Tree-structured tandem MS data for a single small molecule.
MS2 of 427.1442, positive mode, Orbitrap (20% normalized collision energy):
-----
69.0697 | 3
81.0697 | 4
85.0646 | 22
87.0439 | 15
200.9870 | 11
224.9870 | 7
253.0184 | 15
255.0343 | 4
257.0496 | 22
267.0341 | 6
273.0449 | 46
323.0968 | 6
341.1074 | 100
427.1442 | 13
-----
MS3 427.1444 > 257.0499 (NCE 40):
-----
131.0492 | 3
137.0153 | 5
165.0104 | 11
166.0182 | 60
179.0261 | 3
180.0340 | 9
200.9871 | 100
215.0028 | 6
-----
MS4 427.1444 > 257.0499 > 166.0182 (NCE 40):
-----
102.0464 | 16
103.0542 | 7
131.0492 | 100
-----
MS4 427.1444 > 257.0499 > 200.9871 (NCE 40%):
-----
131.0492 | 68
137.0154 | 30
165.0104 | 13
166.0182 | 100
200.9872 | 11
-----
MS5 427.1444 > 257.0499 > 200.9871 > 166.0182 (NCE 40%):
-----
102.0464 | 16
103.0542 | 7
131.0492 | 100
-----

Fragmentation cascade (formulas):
C22H29Cl2O4+ -(C9H14O3)-> C13H15Cl2O+ -(C4H8Cl)-> C9H7ClO+
C22H29Cl2O4+ -(C9H14O3)-> C13H15Cl2O+ -(C4H8)-> C9H7Cl2O+ -(Cl)-> C9H7ClO+
ADDUCT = [M+H]+
FORMULA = C22H28Cl2O4
CLASS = Benzenoids > Indanes > Indanones
SMILES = C1CCC(C2(CCCC)Cc3cc(OCCCC(=O)O)c(Cl)c(Cl)c3C2=O)C1
NAME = DCPIB
